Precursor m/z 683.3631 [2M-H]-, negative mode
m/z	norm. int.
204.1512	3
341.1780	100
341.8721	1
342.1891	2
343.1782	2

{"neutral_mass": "342.1856", "formula": "C19H23FN4O", "fragments": "341.1780 C19H22FN4O-", "smiles": "CC(C)(C)c1ncc(NC(=O)N2CCCC2c2cccc(F)c2)cn1", "instrument": "Bruker timsTOF Pro 2", "collision_energy": "40 eV", "ccs": "263.0"}
